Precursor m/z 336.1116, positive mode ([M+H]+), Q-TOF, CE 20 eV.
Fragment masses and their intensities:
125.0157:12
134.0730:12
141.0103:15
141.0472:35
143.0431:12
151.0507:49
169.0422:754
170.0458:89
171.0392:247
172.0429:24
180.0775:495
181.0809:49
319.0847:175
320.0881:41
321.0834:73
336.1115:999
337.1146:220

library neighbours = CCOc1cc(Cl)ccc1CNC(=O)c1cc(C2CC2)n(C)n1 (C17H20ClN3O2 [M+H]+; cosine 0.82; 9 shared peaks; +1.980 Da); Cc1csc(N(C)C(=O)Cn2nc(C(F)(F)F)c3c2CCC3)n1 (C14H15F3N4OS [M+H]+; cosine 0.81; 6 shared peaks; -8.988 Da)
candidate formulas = C16H18ClN3O3 (+2.0 ppm), C10H19ClN7O2P (+5.0 ppm), C14H17ClF3N3O (+9.2 ppm); 73 CHNOPSFCl formulas within 10 ppm
formula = C16H18ClN3O3
fragments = 319.0847 C16H16ClN2O3+; 180.0775 C8H10N3O2+; 169.0422 C9H10ClO+; 151.0507 C7H7N2O2+; 141.0472 C8H10Cl+
neutral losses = H3N (ammonia) to 319.0847
groups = amide; methoxy; benzene ring; pyridine; aryl chloride
smiles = CCOc1ccc(Cl)cc1CNc1cnc(OC)c(C(N)=O)c1
name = 5-{[(5-chloro-2-ethoxyphenyl)methyl]amino}-2-methoxypyridine-3-carboxamide
